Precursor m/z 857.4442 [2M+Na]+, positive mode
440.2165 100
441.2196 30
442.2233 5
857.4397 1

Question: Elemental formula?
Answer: C22H31N3O5
Question: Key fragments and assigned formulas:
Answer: 440.2165 C22H31N3NaO5+
Question: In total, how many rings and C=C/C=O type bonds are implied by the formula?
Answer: 9
Question: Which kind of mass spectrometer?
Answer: Bruker timsTOF Pro 2
Question: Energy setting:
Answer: stepped 20/40/60 eV
Question: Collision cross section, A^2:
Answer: 285.4
